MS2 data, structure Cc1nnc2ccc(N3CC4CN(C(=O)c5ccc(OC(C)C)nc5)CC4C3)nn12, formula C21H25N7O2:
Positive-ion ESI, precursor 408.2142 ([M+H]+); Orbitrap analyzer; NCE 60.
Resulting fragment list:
tall: m/z 122.023	245.151
medium: m/z 135.066	145.028	366.167
short: m/z 44.049	82.065
